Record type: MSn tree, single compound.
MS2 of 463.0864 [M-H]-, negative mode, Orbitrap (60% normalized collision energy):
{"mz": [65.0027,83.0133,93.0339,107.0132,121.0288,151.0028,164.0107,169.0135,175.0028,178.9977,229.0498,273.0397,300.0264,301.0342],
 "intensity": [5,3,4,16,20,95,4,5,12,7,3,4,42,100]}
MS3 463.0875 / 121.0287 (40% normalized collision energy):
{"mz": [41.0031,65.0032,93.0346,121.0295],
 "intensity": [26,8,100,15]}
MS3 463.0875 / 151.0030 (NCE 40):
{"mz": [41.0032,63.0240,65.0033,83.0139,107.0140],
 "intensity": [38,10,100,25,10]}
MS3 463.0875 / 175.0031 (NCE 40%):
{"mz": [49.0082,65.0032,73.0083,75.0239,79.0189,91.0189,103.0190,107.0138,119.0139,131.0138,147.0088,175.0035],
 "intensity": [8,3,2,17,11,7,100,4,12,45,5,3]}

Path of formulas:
C21H19O12-, minus C12H16O8 gives C9H3O4-
{"formula": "C21H20O12", "class": "Flavonoids", "smiles": "O=c1c(O)c(-c2ccc(O)c(O)c2)oc2cc(OC3OC(CO)C(O)C(O)C3O)cc(O)c12", "name": "Quercimeritrin"}
